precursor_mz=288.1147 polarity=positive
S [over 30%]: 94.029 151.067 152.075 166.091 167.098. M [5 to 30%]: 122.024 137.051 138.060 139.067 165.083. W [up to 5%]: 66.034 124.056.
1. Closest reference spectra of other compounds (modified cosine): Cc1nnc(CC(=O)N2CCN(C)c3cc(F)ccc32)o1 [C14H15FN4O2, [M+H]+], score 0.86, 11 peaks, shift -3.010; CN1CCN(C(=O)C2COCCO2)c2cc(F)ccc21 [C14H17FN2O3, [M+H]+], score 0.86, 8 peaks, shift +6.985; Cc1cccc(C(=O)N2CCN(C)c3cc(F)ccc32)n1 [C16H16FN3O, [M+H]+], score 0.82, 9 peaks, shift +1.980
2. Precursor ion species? [M+H]+
3. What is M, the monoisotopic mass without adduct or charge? 287.1070
4. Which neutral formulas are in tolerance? C16H18NO2P (-0.3 ppm), C17H18ClNO (-0.9 ppm), C15H14FN3O2 (+1.5 ppm); 31 CHNOPSFCl formulas within 10 ppm
5. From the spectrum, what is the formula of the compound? C15H14FN3O2
6. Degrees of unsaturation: 10
7. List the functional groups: amide, aniline nitrogen, benzene ring, pyridine, aryl fluoride
8. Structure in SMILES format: CN1CCN(C(=O)c2ncccc2O)c2ccc(F)cc21
9. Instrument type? Bruker timsTOF Pro 2
10. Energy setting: 40 eV
11. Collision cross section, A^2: 159.4
